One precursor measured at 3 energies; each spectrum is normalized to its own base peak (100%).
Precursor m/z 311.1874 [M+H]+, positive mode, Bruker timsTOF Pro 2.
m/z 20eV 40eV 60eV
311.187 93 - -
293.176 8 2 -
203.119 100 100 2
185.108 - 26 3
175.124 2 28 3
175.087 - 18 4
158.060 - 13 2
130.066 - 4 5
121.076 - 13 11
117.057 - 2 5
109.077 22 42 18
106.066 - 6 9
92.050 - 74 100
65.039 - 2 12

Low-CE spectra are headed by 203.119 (C12H15N2O+); high-CE spectra are headed by 92.050 (C6H6N+).
- Best-fit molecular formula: C18H22N4O
- Assigned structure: Cc1cccc(NC(=O)C2CCCN(Cc3ccccn3)C2)n1
